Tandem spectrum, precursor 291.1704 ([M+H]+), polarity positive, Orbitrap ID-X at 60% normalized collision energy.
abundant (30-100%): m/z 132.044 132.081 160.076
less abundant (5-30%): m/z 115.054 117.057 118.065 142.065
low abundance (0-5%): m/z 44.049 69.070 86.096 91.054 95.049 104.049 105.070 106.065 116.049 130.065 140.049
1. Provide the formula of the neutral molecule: C16H22N2O3
2. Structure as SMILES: CCC(C)C(NC(=O)N1CCCc2ccccc21)C(=O)O
